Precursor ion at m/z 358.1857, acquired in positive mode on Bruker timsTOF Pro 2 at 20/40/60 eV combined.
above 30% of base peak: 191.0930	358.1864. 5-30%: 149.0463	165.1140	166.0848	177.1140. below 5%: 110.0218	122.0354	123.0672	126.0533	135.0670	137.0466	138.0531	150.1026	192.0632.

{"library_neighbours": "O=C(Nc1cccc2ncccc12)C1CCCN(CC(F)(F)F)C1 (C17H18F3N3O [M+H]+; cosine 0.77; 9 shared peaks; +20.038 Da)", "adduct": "[M+H]+", "formula": "C16H22F3N5O", "smiles": "O=C(Nc1cncnc1N1CCCC1)C1CCCN(CC(F)(F)F)C1"}
